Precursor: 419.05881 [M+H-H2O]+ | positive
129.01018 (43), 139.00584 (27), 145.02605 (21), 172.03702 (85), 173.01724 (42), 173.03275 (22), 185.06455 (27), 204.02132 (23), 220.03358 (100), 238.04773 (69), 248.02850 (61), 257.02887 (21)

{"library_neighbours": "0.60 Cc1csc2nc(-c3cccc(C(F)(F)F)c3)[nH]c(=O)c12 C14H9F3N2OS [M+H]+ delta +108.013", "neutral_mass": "436.0609", "formula": "C19H13BClF3N2O4", "fragments": "238.04773 C12H7F3NO+; 145.02605 C7H4F3+", "groups": "amide, benzene ring, pyridine, trifluoromethyl, aryl chloride", "smiles": "O=C(Nc1ccc(Cl)cc1B(O)O)c1ccc(Oc2ccc(C(F)(F)F)cc2)nc1", "name": "HSL-IN-1", "instrument": "Orbitrap ID-X", "collision_energy": "NCE 60"}
